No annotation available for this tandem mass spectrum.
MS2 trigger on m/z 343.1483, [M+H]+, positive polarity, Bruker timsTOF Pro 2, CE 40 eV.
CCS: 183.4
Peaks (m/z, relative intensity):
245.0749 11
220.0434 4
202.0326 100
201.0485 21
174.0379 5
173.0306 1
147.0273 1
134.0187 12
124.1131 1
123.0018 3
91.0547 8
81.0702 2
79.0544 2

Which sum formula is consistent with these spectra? C19H22N2O2S. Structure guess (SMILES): O=C(c1csc(Cc2ccccc2)n1)N1CCOCC2(CCC2)C1. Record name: 9-(2-benzyl-1,3-thiazole-4-carbonyl)-6-oxa-9-azaspiro[3.6]decane.
